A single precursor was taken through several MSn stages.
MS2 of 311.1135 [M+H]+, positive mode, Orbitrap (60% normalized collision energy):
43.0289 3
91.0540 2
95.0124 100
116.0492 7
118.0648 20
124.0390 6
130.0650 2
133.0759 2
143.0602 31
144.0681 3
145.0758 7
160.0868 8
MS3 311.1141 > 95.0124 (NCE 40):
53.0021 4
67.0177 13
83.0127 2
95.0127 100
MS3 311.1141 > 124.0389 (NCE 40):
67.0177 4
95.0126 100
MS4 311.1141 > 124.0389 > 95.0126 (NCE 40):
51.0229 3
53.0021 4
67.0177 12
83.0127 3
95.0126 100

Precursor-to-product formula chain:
C16H15N4O3+ -(C11H12N4O)-> C5H3O2+
C16H15N4O3+ -(C10H9N3O)-> C6H6NO2+ -(CH3N)-> C5H3O2+
Question: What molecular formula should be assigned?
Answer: C16H14N4O3
Question: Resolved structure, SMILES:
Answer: O=C(NCC(=O)NN=Cc1c[nH]c2ccccc12)c1ccco1
